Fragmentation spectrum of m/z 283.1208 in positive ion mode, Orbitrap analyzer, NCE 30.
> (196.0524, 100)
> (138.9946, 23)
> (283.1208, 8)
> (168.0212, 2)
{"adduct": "[M+H]+", "formula": "C14H19ClN2O2", "fragments": "196.0524 C10H11ClNO+; 138.9946 C7H4ClO+", "class": "Benzenoids > Benzene and substituted derivatives > Benzoic acids and derivatives", "groups": "amide; tertiary amine; benzene ring; morpholine; aryl chloride", "smiles": "O=C(NCCCN1CCOCC1)c1ccc(Cl)cc1", "name": "Eprobemide"}
